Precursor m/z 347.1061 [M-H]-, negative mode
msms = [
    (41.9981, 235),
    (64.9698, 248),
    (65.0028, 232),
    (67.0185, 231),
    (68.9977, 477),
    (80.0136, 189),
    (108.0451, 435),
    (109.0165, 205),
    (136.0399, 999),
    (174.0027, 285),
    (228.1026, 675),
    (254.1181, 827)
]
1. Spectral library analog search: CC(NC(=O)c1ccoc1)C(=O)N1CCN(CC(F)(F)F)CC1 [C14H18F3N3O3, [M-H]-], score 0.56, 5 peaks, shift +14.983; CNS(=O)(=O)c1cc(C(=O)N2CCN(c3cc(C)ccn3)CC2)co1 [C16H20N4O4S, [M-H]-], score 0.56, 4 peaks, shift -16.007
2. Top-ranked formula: C17H20N2O4S
3. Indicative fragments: 41.9981 = cyanate
4. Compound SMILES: C1(c2ccccc2C)CCN(C(=O)c2coc(S(=O)(=O)NC)c2)C1
5. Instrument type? Orbitrap ID-X
6. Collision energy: NCE 45
